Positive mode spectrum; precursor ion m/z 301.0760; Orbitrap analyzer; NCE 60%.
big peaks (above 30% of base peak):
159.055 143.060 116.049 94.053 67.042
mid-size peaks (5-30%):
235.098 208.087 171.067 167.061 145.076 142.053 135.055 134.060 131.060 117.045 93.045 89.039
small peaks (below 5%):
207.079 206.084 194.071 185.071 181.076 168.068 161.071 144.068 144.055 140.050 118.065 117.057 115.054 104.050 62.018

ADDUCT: [M+H]+
FORMULA: C14H12N4O2S
SMILES: O=S(=O)(Nc1ccccn1)c1ccc(-n2cccn2)cc1
